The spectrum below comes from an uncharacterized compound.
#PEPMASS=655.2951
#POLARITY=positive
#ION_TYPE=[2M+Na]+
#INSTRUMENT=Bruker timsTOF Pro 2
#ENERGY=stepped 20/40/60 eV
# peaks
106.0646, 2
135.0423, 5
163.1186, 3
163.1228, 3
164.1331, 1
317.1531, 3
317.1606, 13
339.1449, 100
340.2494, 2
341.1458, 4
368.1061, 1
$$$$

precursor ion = C32H40N8NaO6+
fragments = 135.0423 C6H8NaO2+
formula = C16H20N4O3
smiles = COC1CN(C(=O)c2ccoc2C2CC2)CC1c1cn(C)nn1
